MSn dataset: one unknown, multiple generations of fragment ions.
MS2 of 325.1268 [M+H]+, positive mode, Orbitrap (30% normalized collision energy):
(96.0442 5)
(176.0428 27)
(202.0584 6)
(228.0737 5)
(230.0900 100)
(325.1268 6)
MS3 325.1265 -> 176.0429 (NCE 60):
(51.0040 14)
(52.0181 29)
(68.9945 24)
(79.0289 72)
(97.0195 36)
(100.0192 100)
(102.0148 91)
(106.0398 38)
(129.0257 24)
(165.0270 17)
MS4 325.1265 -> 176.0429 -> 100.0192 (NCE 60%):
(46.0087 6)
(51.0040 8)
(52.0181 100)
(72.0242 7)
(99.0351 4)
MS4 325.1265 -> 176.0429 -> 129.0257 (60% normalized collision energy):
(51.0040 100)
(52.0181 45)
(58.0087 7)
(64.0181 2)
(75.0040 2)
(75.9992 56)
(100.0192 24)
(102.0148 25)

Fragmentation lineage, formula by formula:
C15H16F3N4O+ -(C9H11NO)-> C6H5F3N3+ -(CH2FN)-> C5H3F2N2+
FORMULA	C15H15F3N4O
SMILES	C1C(COc2ccccn2)CCN1c1nccc(C(F)(F)F)n1
